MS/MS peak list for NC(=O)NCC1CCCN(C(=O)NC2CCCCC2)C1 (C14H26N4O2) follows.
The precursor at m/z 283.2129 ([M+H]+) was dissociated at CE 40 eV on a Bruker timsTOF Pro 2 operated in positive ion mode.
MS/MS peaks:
peak 81.070 3 / peak 83.086 3 / peak 96.081 17 / peak 98.097 31 / peak 115.123 19 / peak 124.076 3 / peak 141.103 100 / peak 167.082 8
